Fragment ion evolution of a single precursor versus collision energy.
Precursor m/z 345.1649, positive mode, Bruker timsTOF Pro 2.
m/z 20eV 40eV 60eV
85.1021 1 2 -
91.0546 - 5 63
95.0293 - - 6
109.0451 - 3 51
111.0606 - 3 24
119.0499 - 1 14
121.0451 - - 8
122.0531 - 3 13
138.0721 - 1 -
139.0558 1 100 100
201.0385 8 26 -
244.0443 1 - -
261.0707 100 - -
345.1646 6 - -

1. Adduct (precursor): [M+H]+
2. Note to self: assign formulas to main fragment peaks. 261.0707 C10H14FN2O3S+, 201.0385 C9H10FO2S+, 122.0531 C8H7F+, 109.0451 C7H6F+, 91.0546 C7H7+
3. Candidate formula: C16H25FN2O3S
4. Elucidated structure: CCC(C)(CC)NC(=O)NC(C)c1ccc(S(C)(=O)=O)c(F)c1
